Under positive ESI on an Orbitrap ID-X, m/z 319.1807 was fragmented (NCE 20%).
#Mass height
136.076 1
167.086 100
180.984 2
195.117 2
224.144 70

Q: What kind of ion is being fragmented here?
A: [M+H]+
Q: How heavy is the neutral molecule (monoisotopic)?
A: 318.1732
Q: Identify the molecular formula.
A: C21H22N2O
Q: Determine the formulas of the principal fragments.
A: 224.144 C16H18N+, 167.086 C13H11+
Q: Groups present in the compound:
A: secondary amine; benzene ring; pyridine
Q: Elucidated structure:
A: c1cc(-c2ccccc2)ccc1CNCC(C)Oc1ccccn1
Q: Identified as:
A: N-(biphenyl-4-ylmethyl)-2-(pyridin-2-yloxy)propan-1-amine
